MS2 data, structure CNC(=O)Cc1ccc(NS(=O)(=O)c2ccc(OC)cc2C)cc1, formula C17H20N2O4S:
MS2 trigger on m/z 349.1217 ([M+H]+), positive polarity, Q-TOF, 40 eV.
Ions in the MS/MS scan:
# above 30% of base peak
106.0660 [C7H8N+]
# 5-30%
91.0545 [C7H7+]; 121.0654 [C8H9O+]
# below 5%
77.0389 [C6H5+]; 79.0541 [C6H7+]; 135.0922 [C8H11N2+]; 137.0605; 164.0952 [C9H12N2O+]; 185.0285 [C8H9O3S+]
CCS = 191.9
